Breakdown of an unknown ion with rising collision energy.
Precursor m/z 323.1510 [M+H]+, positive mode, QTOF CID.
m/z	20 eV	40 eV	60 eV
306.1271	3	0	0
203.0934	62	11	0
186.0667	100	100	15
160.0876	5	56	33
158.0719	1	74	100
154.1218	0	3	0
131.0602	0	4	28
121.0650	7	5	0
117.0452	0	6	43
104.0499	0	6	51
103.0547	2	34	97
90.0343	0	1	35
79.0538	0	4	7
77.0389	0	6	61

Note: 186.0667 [C10H8N3O+] is the top peak at low CE, replaced by 158.0719 [C9H8N3+] once the energy is high.
Main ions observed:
203.0934 C10H11N4O+, 186.0667 C10H8N3O+, 160.0876 C9H10N3+, 158.0719 C9H8N3+, 104.0499 C7H6N+, 103.0547 C8H7+, 90.0343 C6H4N+, 77.0389 C6H5+
Which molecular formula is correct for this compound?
C18H18N4O2
Inferred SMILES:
Cn1cnc(-c2ccc(C(=O)NC(CO)c3ccccc3)cc2)n1
